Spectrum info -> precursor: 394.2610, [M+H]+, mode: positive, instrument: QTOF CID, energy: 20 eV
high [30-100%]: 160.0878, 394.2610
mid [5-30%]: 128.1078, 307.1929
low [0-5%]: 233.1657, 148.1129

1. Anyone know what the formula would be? C23H31N5O
2. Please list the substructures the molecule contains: tertiary amine, benzene ring, pyridine, morpholine, pyrazole
3. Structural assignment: Cc1nn(C)c2ncc(CN(Cc3ccccc3)C(C)CN3CCOCC3)cc12
4. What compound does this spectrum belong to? benzyl({1,3-dimethyl-1H-pyrazolo[3,4-b]pyridin-5-yl}methyl)[1-(morpholin-4-yl)propan-2-yl]amine
